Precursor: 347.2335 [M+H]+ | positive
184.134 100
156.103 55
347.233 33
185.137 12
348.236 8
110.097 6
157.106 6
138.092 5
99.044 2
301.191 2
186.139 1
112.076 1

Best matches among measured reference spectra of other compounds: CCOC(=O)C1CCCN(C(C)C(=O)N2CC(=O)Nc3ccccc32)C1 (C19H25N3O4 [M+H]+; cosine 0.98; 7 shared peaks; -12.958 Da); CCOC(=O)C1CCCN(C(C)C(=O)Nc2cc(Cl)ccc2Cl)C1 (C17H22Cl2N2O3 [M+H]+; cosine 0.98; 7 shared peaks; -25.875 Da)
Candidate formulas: C13H30N8OS (-0.3 ppm), C20H30N2O3 (+1.7 ppm), C18H29F3N2O (+8.7 ppm), C16H26N8O (+9.4 ppm); 20 CHNOPSFCl formulas within 10 ppm
Candidate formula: C20H30N2O3
Substructures: ester; amide; tertiary amine; benzene ring; piperidine
Give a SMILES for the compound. CCOC(=O)C1CCN(C(C)C(=O)Nc2ccc(C(C)C)cc2)CC1
MS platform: Bruker timsTOF Pro 2
CE: stepped 20/40/60 eV
Collision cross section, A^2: 198.6
